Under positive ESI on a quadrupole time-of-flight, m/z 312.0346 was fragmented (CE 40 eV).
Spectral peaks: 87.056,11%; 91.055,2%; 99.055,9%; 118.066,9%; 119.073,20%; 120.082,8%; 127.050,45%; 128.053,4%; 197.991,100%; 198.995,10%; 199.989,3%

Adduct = [M+H]+
Formula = C12H14BrN3O2
Groups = amide; aniline nitrogen; urea; benzene ring; aryl bromide
Smiles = Cc1cc(NCC(=O)N2CCNC2=O)ccc1Br
Name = 1-{2-[(4-bromo-3-methylphenyl)amino]acetyl}imidazolidin-2-one
